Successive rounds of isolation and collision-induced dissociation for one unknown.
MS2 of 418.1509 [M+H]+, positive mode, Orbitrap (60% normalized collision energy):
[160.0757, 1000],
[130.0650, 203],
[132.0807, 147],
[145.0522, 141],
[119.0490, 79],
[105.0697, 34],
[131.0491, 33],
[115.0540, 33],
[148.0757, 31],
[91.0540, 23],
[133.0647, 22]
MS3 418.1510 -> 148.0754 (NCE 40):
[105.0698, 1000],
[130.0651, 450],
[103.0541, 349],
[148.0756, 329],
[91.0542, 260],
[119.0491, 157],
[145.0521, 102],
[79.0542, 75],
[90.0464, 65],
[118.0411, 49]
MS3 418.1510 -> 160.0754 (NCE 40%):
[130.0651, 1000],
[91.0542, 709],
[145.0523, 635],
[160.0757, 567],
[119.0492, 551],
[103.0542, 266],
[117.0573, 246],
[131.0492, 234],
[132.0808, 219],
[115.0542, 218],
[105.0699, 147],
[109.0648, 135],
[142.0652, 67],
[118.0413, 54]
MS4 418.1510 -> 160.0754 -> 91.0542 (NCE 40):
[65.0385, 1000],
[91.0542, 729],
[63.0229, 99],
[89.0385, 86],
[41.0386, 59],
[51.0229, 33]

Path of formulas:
C22H20N5O4+ -(C13H10N4O3)-> C9H10NO+
C22H20N5O4+ -(C12H10N4O3)-> C10H10NO+ -(C3H3NO)-> C7H7+
- From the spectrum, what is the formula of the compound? C22H19N5O4
- 2D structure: CC1(c2cccc(-c3noc(CN4CCc5ccccc5C4=O)n3)c2)NC(=O)NC1=O
